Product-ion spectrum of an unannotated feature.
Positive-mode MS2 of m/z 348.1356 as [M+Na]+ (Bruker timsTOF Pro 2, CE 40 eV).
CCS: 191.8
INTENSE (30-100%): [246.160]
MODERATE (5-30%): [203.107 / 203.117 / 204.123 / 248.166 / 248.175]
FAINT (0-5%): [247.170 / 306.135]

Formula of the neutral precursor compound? C15H23N3O3S. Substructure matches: amide; aniline nitrogen; pyridine; piperidine. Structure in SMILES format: CC1CCN(c2ccc(C(=O)NCCS(C)(=O)=O)cn2)CC1.
